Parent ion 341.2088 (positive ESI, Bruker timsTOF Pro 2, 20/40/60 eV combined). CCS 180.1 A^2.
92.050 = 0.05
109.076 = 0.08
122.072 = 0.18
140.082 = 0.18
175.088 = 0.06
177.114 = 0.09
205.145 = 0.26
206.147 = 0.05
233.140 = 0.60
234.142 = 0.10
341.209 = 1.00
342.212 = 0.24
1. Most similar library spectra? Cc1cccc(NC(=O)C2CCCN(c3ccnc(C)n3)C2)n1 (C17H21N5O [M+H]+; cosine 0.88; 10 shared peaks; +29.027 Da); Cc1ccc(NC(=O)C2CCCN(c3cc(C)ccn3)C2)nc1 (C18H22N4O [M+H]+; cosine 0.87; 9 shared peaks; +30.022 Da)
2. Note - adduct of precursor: [M+H]+
3. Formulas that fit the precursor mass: C18H24N6O (+1.1 ppm), C10H25FN8O4 (+9.5 ppm), C16H34Cl2N2O (-9.7 ppm); 34 CHNOPSFCl formulas within 10 ppm
4. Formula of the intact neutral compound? C18H24N6O
5. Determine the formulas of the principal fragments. 233.140 C12H17N4O+; 205.145 C11H17N4+; 177.114 C9H13N4+; 122.072 C6H8N3+; 109.076 C6H9N2+
6. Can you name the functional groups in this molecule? amide; pyridine; piperidine; pyrimidine
7. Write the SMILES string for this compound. Cc1ccc(NC(=O)C2CCCN(c3ccnc(N(C)C)n3)C2)nc1
8. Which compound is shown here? 1-[2-(dimethylamino)pyrimidin-4-yl]-N-(5-methylpyridin-2-yl)piperidine-3-carboxamide
